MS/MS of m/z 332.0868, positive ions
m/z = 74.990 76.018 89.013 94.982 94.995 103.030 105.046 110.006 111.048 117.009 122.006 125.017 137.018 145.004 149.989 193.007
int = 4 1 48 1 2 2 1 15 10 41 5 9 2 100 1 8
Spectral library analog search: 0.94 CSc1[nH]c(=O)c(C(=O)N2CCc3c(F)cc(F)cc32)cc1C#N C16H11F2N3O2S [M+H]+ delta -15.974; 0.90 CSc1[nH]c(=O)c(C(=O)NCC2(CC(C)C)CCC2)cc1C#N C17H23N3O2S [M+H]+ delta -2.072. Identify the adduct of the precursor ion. [M+H]+. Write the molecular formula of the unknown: C16H14FN3O2S. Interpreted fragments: 193.007 C8H5N2O2S+; 145.004 C7HN2O2+; 117.009 C6HN2O+; 110.006 C5H4NS+; 89.013 C5HN2+. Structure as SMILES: CCN(C(=O)c1cc(C#N)c(SC)[nH]c1=O)c1ccc(F)cc1. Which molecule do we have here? 5-cyano-N-ethyl-N-(4-fluorophenyl)-6-(methylsulfanyl)-2-oxo-1,2-dihydropyridine-3-carboxamide. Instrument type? Bruker timsTOF Pro 2. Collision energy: 60 eV. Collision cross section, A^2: 171.6.
